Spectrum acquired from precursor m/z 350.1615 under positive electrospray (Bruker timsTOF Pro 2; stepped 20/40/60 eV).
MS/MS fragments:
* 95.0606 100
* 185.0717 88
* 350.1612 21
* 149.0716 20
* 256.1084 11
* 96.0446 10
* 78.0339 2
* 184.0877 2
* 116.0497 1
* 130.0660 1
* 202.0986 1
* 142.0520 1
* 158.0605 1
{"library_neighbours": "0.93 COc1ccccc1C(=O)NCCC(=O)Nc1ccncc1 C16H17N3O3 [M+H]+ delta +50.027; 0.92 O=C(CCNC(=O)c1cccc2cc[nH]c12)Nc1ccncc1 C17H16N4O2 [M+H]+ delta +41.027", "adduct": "[M+H]+", "formula": "C19H19N5O2", "precursor_ion": "C19H20N5O2+", "smiles": "Cn1ncc(C(=O)NCCC(=O)Nc2ccncc2)c1-c1ccccc1"}
